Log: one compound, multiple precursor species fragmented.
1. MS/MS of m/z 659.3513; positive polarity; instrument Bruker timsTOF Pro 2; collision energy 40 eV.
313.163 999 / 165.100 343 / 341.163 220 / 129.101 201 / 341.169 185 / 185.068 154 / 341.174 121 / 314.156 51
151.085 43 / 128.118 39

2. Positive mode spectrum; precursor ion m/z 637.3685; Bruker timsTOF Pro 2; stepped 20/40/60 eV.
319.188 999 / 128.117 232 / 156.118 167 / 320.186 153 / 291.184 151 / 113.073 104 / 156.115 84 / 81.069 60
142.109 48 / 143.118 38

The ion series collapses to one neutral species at 318.1810 from 659.3513 as [2M+Na]+; 318.1806 from 637.3685 as [2M+H]+.
Question: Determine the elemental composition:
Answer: C15H22N6O2
Question: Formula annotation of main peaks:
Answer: from the [2M+Na]+ precursor, 165.100 C7H14N2NaO+, 151.085 C6H12N2NaO+, 129.101 C6H13N2O+
Question: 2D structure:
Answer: CNCC(O)CN(C)C(=O)Cn1nnc(-c2ccc(C)cc2)n1
